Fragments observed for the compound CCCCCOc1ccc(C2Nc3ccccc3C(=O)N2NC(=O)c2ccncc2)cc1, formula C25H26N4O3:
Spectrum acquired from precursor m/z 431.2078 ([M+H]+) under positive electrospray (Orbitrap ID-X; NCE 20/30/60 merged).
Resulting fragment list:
92.0491 0.09 / 120.0441 1.00 / 130.0284 0.21
196.0755 0.06 / 224.0706 0.95 / 273.1233 0.04
294.1491 0.70 / 312.1683 0.03 / 431.2073 0.24
